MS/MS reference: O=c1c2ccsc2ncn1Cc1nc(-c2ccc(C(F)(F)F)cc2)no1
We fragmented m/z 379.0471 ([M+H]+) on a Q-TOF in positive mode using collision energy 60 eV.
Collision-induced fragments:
tall, >30% at m/z 126.0016; 135.0020; 145.0268 [C7H4F3+]; 199.0488 [C9H6F3N2+].
medium, 5-30% at m/z 110.0066; 135.9856 [C6H2NOS+]; 137.0176; 138.0016.
